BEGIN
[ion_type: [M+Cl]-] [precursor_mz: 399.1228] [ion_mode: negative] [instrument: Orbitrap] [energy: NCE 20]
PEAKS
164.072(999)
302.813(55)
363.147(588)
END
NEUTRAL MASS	364.1535
CANDIDATE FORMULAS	C20H20N4O3 (-0.4 ppm), C17H29FO3S2 (-2.2 ppm), C15H23F3N4OS (-2.9 ppm), C9H23ClF2N8O3 (-4.3 ppm); 40 CHNOPSFCl formulas within 5 ppm
FORMULA	C20H20N4O3
NEUTRAL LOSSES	ClH (hydrogen chloride) to 363.147
SMILES	c1cnn(-c2ccc(CNC(=O)Nc3ccc(C(=O)OCC)cc3)cc2)c1
